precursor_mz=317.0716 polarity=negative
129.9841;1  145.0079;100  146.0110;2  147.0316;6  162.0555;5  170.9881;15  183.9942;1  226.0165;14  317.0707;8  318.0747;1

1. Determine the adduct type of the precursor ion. [M-H]-
2. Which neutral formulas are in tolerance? C14H14N4O3S (+0.7 ppm), C13H16ClFN2O4 (+1.9 ppm), C9H14F4N4O2S (+4.8 ppm), C12H16F5O2P (-6.1 ppm), C11H18N4O3S2 (-9.9 ppm); 74 CHNOPSFCl formulas within 10 ppm
3. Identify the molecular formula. C14H14N4O3S
4. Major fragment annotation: 226.0165 C7H6N4O3S-, 147.0316 C6H3N4O-, 145.0079 C4H5N2O2S-
5. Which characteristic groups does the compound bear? sulfone, benzene ring, imidazole
6. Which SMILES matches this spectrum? CS(=O)(=O)c1nccn1Cc1nc(Cc2ccccc2)no1
7. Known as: 3-benzyl-5-[(2-methanesulfonyl-1H-imidazol-1-yl)methyl]-1,2,4-oxadiazole
8. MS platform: Bruker timsTOF Pro 2
9. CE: 20 eV
10. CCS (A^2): 174.1
